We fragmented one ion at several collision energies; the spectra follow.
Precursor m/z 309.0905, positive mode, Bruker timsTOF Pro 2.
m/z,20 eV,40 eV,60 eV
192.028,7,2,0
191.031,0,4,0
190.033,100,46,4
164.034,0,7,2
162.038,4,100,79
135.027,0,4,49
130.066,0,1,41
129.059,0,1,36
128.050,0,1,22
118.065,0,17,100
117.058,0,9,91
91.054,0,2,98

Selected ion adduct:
[M+H]+
List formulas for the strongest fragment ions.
190.033 C10H8NOS+; 162.038 C9H8NS+
Based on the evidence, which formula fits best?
C14H16N2O4S
Any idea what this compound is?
methyl (2S)-3-hydroxy-2-{[5-methyl-2-(1H-pyrrol-1-yl)thiophen-3-yl]formamido}propanoate
Can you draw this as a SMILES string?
COC(=O)C(CO)NC(=O)c1cc(C)sc1-n1cccc1
